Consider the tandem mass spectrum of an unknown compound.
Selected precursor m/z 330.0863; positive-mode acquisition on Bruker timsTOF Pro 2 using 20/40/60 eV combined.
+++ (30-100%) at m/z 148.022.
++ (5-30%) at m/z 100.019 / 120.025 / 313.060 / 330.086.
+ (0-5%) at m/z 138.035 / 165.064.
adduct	[M+H]+
formula	C14H11F4N3O2
smiles	N#Cc1cc(C(=O)N2CC(C(N)=O)C(C(F)(F)F)C2)ccc1F
name	(3S,4S)-1-(3-cyano-4-fluorobenzoyl)-4-(trifluoromethyl)pyrrolidine-3-carboxamide
